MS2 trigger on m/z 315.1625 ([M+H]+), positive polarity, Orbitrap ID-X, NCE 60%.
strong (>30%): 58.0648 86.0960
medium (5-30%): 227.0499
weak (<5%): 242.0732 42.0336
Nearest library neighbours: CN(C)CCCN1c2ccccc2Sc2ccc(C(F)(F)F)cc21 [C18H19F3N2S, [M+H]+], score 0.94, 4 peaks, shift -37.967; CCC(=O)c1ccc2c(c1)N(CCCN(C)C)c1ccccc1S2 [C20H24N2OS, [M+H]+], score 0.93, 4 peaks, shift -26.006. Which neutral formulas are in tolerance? C19H23ClN2 (+0.8 ppm), C15H24FN2O2P (-2.3 ppm), C11H27ClN4O2S (+2.9 ppm), C10H27N4O3PS (+3.4 ppm); 16 CHNOPSFCl formulas within 5 ppm. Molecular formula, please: C19H23ClN2. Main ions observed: 242.0732 C15H13ClN+, 227.0499 C14H10ClN+, 86.0960 C5H12N+, 58.0648 C3H8N+. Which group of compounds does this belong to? Dibenzazepines. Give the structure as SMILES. CN(C)CCCN1c2ccccc2CCc2ccc(Cl)cc21. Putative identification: clomipramine.
